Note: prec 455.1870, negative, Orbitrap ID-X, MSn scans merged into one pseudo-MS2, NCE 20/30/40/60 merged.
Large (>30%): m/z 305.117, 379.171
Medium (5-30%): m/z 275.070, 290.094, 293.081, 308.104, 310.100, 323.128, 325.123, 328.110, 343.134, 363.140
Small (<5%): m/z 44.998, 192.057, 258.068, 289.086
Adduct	[M+HCOO]-
Formula	C22H28F2O5
Smiles	C1(C)CC2C3CC(F)C4=CC(=O)C=CC4(C)C3(F)C(O)CC2(C)C1(O)C(=O)CO
